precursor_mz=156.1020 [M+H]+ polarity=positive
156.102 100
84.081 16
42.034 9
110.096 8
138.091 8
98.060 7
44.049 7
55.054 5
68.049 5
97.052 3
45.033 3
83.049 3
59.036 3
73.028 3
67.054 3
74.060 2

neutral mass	155.0946
candidate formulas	C8H13NO2 (+0.6 ppm)
formula	C8H13NO2
np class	Alkaloids / Ornithine alkaloids
smiles	C12CC(O)CC(C3OC31)N2C
name	Scopine
instrument	Orbitrap ID-X, MSn scans merged into one pseudo-MS2
collision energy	NCE 20/40/45/60 merged
